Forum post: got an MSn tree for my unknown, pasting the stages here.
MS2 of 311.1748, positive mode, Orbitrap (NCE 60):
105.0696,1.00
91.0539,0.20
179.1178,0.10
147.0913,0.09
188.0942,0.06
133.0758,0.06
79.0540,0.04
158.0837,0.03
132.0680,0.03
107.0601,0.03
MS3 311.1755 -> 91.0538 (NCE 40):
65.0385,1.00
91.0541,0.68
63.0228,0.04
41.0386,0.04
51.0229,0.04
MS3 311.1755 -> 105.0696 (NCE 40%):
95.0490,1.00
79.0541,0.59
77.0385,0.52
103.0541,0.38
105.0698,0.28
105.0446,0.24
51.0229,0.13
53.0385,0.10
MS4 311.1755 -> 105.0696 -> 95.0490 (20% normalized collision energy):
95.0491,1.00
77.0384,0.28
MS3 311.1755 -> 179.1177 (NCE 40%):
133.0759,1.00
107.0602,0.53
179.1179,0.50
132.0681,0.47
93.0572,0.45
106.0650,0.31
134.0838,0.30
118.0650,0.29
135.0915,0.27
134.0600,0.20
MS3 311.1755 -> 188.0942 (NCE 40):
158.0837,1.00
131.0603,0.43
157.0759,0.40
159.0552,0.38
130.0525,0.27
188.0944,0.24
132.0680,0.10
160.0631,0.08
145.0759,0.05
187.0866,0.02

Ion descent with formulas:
C19H23N2O2+ -(C12H16N2O2)-> C7H7+
C19H23N2O2+ -(C11H14N2O2)-> C8H9+
C19H23N2O2+ -(C9H8O)-> C10H15N2O+
C19H23N2O2+ -(C8H11O)-> C11H12N2O+
{"adduct": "[M+H]+", "formula": "C19H22N2O2", "smiles": "C1COCCN1c1ccccc1NC(=O)CCc1ccccc1"}
